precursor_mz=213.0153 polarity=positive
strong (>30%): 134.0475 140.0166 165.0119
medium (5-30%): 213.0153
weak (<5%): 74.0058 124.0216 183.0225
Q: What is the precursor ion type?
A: [M+H]+
Q: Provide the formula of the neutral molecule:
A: C8H8N2OS2
Q: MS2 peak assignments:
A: 165.0119 C7H5N2OS+, 140.0166 C6H6NOS+, 74.0058 C2H4NS+
Q: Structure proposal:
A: CSC1=N[S+]([O-])c2ccccc2N1
Q: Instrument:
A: Orbitrap ID-X
Q: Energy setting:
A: NCE 20
